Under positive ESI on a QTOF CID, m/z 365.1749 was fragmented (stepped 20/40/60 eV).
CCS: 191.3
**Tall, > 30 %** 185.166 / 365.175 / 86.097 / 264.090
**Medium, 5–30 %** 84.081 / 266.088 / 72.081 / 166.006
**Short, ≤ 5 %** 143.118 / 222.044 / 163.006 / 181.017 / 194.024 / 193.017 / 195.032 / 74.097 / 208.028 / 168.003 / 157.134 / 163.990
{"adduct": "[M+H]+", "formula": "C18H25ClN4O2", "smiles": "CCCN(CC(=O)NCC(C)C)Cc1nc2cc(Cl)ccc2c(=O)[nH]1"}
